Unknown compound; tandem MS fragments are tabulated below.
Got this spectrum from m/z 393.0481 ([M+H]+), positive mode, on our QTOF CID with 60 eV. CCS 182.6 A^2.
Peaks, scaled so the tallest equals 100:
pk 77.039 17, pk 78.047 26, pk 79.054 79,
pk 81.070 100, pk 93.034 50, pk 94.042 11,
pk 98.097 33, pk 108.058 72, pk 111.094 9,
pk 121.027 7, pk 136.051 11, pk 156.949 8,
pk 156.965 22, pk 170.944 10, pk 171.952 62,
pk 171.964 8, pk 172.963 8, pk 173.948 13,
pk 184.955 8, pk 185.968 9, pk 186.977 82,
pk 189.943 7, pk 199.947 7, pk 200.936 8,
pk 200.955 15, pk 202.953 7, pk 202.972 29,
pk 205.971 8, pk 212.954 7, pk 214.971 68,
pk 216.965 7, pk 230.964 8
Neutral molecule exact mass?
392.0405
Give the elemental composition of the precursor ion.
C14H22BrN2O4S+
For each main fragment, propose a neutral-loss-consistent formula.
186.977 C7H8BrO+; 81.070 C6H9+; 79.054 C6H7+
What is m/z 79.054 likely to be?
C6H7+
Loss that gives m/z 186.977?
C7H14N2O3S
Identify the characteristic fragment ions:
77.039 = phenyl
Molecular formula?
C14H21BrN2O4S
Equivalents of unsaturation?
5
Present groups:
methoxy, primary amine, sulfonamide, benzene ring, aryl bromide
Give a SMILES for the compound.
COc1cc(Br)c(S(=O)(=O)NC2CCCC2CN)cc1OC
